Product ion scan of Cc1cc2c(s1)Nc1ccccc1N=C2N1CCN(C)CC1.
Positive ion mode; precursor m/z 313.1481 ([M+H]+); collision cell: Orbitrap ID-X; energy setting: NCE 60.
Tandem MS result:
MAJOR (> 30 %): 198.024; 256.090; 169.076; 213.048; 84.081; 180.068. MODERATE (5–30 %): 42.034; 186.037; 212.040; 222.102; 179.060; 58.065; 195.079; 282.106; 223.110; 227.063.
